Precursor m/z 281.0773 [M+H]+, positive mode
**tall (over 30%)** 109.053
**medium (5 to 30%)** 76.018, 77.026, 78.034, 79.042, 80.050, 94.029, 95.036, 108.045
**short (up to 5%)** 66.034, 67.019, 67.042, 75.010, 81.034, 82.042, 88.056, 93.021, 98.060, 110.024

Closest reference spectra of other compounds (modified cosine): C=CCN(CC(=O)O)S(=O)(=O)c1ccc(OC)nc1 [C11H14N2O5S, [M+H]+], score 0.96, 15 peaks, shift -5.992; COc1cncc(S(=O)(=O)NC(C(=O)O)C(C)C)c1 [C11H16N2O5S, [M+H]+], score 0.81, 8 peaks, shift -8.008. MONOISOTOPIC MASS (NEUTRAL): 280.0693. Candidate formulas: C8H9ClN10 (0.0 ppm), C10H14F2N2O3S (+2.5 ppm), C9H17Cl2F3N2 (-7.4 ppm); 45 CHNOPSFCl formulas within 10 ppm. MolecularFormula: C10H14F2N2O3S. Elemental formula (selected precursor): C10H15F2N2O3S+. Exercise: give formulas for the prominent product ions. 109.053 C6H7NO+; 80.050 C5H6N+; 77.026 C5H3N+. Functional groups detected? methoxy; sulfonamide; pyridine. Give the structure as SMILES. CCN(CC(F)F)S(=O)(=O)c1ccc(OC)nc1. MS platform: Bruker timsTOF Pro 2. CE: 60 eV. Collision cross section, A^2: 154.4.
